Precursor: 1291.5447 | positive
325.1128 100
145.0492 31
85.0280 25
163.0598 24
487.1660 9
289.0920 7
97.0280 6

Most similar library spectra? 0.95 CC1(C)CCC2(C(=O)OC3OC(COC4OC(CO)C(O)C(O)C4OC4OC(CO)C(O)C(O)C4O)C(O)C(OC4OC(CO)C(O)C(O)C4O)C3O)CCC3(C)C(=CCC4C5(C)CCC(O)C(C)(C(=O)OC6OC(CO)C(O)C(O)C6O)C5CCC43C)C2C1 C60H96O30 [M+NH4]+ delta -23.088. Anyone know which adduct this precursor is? [M+H]+. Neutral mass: 1290.5364. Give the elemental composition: C56H90O33. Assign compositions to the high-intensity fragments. 487.1660 C18H31O15+; 163.0598 C6H11O5+; 145.0492 C6H9O4+; 97.0280 C5H5O2+; 85.0280 C4H5O2+. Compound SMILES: C=C1CC23CCC4C(C)(C(=O)OC5OC(CO)C(O)C(OC6OC(CO)C(O)C(O)C6O)C5OC5OC(CO)C(O)C(O)C5O)CCCC4(C)C2CCC1(OC1OC(CO)C(O)C(OC2OC(CO)C(O)C(O)C2O)C1OC1OC(CO)C(O)C(O)C1O)C3. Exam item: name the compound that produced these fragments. Rebaudioside m. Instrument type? Orbitrap ID-X. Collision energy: NCE 15/20/60 merged.
